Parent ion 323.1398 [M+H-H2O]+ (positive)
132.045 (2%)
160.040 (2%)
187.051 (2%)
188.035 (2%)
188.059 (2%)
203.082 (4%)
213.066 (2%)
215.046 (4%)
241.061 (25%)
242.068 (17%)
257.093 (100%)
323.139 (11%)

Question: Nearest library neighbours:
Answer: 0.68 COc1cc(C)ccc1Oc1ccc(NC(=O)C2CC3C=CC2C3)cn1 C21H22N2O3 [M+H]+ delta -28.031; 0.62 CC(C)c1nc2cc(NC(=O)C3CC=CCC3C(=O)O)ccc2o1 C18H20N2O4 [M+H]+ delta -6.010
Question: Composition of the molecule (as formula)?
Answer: C19H20N2O4
Question: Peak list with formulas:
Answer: 257.093 C14H13N2O3+, 242.068 C13H10N2O3+, 241.061 C13H9N2O3+, 215.046 C11H7N2O3+, 203.082 C11H11N2O2+
Question: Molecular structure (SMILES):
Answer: O=C(Nc1ccc2oc(C(C)C)nc2c1)C1C2C=CC(C2)C1C(=O)O
Question: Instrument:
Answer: Bruker timsTOF Pro 2
Question: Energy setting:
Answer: 20/40/60 eV combined
Question: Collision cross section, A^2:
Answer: 181.8
